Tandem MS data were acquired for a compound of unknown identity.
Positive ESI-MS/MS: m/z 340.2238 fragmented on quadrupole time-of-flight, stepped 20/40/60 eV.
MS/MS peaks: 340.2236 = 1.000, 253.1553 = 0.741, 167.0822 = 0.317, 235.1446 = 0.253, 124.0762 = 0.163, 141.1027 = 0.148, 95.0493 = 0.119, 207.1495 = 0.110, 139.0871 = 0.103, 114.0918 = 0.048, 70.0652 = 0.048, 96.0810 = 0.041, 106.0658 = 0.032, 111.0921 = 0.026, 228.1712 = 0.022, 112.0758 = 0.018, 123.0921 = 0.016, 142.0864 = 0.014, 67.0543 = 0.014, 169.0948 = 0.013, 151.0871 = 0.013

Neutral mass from [M+H]+: 340.2238 - 1.0073 = 339.2165 Da.
23 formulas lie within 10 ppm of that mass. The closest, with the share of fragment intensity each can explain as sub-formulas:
C17H29N3O4 +2.1 ppm, 99%
C11H30N7O3P +5.2 ppm, 50%
C10H26FN9O3 +6.7 ppm, 64%
Record: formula C17H29N3O4; mass accuracy +2.1 ppm; RDBE 5; chosen by fragment support.
Proposed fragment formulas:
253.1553 C13H21N2O3+, loss of morpholine (C4H9NO)
235.1446 C13H19N2O2+, loss of C4H11NO2
167.0822 C8H11N2O2+, loss of C9H19NO2
141.1027 C7H13N2O+, loss of C10H17NO3
124.0762 C7H10NO+, loss of C10H20N2O3
Confirmed: O=C1C(NC(=O)C2(O)CCCC2)CCCN1CCN1CCOCC1 (C17H29N3O4).
